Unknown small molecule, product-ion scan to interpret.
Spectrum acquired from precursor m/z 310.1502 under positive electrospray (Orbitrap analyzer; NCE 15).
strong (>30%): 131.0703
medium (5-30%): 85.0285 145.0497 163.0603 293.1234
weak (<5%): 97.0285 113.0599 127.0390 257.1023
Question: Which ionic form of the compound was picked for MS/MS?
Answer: [M+NH4]+
Question: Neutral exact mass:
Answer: 292.1158
Question: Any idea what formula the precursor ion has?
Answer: C12H24NO8+
Question: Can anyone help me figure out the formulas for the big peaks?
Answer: 293.1234 C12H21O8+; 163.0603 C6H11O5+; 145.0497 C6H9O4+; 131.0703 C6H11O3+; 127.0390 C6H7O3+; 85.0285 C4H5O2+
Question: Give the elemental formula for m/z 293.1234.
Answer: C12H21O8+
Question: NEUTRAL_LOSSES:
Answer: H3N (ammonia from the adduct) to 293.1234
Question: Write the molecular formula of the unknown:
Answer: C12H20O8
Question: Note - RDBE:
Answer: 3
Question: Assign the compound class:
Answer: Lipids and lipid-like molecules > Fatty Acyls > Fatty acyl glycosides
Question: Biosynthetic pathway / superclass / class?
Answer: Terpenoids > Monoterpenoids
Question: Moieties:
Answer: lactone, alcohol, glycoside
Question: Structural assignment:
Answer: CC1(C)COC(=O)C1OC1OC(CO)C(O)C(O)C1O
Question: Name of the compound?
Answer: Pantoyl lactone glucoside
